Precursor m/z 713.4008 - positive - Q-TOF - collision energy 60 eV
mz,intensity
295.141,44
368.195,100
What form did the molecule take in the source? [2M+Na]+. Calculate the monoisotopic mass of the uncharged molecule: 345.2052. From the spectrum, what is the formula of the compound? C19H27N3O3. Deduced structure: CNC(=O)CC1(O)CCCN(CC(=O)N2CCCc3ccccc32)C1.
